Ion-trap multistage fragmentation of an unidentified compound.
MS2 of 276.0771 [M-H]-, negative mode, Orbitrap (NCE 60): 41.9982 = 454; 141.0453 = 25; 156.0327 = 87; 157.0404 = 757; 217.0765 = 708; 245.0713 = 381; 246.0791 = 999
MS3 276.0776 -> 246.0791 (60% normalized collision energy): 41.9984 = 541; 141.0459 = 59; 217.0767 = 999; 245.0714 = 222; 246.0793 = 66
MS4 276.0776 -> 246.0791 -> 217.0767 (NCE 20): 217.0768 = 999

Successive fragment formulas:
C16H10N3O2- -(NO)-> C16H10N2O- -(CHO)-> C15H9N2-
Formula	C16H11N3O2
Class	Hydroxyindoles
Name	INDIRUBIN-3'-MONOXIME
Smiles	O=Nc1c(-c2c(O)[nH]c3ccccc23)[nH]c2ccccc12
